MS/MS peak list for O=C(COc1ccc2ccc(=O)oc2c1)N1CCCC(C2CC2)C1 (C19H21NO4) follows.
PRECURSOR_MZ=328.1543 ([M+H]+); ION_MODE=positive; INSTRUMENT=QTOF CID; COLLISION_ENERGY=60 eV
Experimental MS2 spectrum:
mz_values: [77.039,79.054,82.065,84.081,89.039,91.055,96.081,110.097,117.034,124.112,138.092,145.029]
intensity_values: [20,23,36,26,79,34,100,29,29,17,19,22]
assignment: ["C6H5+","C6H7+","C5H8N+","C5H10N+",null,"C7H7+","C6H10N+","C7H12N+","C8H5O+","C8H14N+","C8H12NO+","C9H5O2+"]
Collision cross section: 183.4
